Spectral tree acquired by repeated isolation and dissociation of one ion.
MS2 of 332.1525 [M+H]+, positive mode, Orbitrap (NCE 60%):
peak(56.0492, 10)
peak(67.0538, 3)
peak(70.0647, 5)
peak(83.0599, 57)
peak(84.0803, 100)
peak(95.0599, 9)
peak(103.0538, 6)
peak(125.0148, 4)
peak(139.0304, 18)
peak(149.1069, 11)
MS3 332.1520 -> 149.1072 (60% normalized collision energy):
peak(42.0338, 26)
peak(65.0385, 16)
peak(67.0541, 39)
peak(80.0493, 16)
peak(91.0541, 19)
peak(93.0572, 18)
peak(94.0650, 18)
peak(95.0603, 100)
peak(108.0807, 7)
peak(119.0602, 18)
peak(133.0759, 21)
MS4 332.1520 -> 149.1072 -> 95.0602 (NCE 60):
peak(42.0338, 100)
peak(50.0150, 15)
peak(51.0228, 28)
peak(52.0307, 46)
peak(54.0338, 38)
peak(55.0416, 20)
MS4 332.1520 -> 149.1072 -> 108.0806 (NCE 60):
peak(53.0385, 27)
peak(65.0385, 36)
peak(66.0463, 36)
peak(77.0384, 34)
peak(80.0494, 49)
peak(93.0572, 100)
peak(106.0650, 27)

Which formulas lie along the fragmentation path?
C18H23ClN3O+ -(C9H10ClNO)-> C9H13N2+ -(C4H6)-> C5H7N2+
C18H23ClN3O+ -(C9H10ClNO)-> C9H13N2+ -(C2H3N)-> C7H10N+
Which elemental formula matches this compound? C18H22ClN3O
Identify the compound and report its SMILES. Cn1nccc1C1CCCCN1C(=O)CCc1cccc(Cl)c1
